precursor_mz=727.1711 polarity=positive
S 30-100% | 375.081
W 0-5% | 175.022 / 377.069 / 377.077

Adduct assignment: [2M+Na]+. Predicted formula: C16H20N2O3S2. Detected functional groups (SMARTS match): amide, sulfone, secondary amine, benzene ring, piperazine, thiophene. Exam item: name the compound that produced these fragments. 1-[3-(methanesulfonylmethyl)-1-benzothiophene-2-carbonyl]-3-methylpiperazine. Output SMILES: CC1CN(C(=O)c2sc3ccccc3c2CS(C)(=O)=O)CCN1. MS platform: Bruker timsTOF Pro 2. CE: 40 eV. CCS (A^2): 258.4.
